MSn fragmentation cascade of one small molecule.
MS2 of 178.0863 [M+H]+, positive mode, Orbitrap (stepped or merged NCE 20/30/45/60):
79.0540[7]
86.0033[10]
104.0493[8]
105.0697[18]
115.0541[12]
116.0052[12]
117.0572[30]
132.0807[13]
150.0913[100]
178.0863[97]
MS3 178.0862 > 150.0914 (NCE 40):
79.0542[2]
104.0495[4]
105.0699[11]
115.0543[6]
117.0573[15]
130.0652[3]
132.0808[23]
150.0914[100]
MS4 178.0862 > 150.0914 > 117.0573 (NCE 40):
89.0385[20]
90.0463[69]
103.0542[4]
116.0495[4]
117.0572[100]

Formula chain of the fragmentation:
C10H12NO2+ -(CO)-> C9H12NO+ -(CH5O)-> C8H7N+
- Deduce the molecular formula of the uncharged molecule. C10H11NO2
- Output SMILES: O=C(O)c1ccc2c(n1)CCCC2
- Name: 5,6,7,8-tetrahydroquinoline-2-carboxylic acid
